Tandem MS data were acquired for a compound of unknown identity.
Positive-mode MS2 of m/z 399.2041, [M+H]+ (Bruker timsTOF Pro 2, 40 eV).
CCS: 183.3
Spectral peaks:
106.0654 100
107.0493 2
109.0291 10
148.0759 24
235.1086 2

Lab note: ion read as [M+H]+, so M = 399.2041 - 1.0073 = 398.1968 Da.
87 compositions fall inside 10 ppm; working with C21H26N4O4 (+3.6 ppm; RDBE 11).
Consistent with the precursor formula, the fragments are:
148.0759 C9H10NO+, loss of C12H17N3O3
109.0291 C6H5O2+, loss of C15H22N4O2
106.0654 C7H8N+, loss of C14H19N3O4
Q: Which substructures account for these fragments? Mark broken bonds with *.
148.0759 *Cc1ccc(NC(C)=O)cc1
109.0291 *C(=O)c1ccoc1C
Match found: C21H26N4O4 / CC(=O)Nc1ccc(CNC(=O)N2CCC(NC(=O)c3ccoc3C)CC2)cc1
